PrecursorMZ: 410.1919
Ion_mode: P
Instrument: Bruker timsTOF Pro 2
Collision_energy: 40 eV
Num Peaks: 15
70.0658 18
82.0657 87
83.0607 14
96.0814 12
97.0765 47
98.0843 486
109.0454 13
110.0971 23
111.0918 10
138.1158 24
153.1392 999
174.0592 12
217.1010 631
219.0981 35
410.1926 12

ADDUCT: [M+H]+
FORMULA: C20H28FN3O3S
GROUPS: amide, sulfone, tertiary amine, benzene ring, piperazine, aryl fluoride
SMILES: C1C(N2CCN(CC(=O)N(Cc3ccccc3F)C3CC3)CC2)CCS1(=O)=O
